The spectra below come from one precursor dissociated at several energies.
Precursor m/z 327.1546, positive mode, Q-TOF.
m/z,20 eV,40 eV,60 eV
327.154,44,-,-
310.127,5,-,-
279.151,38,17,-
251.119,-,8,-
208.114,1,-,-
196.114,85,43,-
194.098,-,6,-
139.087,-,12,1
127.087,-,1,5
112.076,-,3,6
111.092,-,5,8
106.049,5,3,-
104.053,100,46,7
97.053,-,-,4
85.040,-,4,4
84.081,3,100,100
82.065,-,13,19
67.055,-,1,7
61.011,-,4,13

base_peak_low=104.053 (C4H10NS+); base_peak_high=84.081 (C5H10N+)
{"adduct": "[M+H]+", "fragments": "279.151 C15H20FN2O2+, 196.114 C11H15FNO+, 139.087 C7H11N2O+, 104.053 C4H10NS+, 84.081 C5H10N+, 82.065 C5H8N+, 61.011 C2H5S+", "formula": "C16H23FN2O2S", "smiles": "CSCCC(N)C(=O)N1CCC(Oc2ccc(F)cc2)CC1"}
